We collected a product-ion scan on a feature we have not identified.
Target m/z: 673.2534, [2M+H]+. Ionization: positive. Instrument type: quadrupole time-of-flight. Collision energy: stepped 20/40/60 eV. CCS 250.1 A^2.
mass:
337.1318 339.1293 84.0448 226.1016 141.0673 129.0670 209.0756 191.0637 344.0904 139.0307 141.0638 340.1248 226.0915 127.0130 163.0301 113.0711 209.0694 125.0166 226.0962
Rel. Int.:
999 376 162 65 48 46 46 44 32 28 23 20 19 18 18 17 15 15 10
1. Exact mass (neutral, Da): 336.1241
2. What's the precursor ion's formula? C34H43Cl2N4O6+
3. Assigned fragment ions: 337.1318 C17H22ClN2O3+, 141.0673 C6H9N2O2+, 84.0448 C4H6NO+
4. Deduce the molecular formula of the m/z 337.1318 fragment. C17H22ClN2O3+
5. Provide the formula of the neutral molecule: C17H21ClN2O3
6. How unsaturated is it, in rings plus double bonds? 8
7. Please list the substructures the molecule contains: amide, lactam, benzene ring, aryl chloride
8. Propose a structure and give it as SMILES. O=C1CCC(C(=O)NCC2(c3ccccc3Cl)CCOCC2)N1
